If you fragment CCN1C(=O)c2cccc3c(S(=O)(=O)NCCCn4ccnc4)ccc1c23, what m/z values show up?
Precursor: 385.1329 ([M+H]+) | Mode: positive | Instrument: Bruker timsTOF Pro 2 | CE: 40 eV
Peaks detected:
181.053 7
184.040 4
196.076 98 C13H10NO+
212.071 100
260.038 43 C13H10NO3S+
385.134 4 C19H21N4O3S+
